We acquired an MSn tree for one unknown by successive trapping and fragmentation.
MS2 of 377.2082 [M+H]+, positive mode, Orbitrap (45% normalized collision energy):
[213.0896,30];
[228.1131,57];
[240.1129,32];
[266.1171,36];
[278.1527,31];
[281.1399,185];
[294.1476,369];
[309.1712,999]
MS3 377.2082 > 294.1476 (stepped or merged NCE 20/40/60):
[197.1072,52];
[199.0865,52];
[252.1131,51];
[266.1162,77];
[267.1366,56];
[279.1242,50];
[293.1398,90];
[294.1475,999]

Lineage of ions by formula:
C21H25N6O+ -(C4H7N2)-> C17H18N4O+
FORMULA: C21H24N6O
SMILES: Cc1cc(NCCCn2ccnc2)n2nc(C)c(-c3ccccc3OC)c2n1
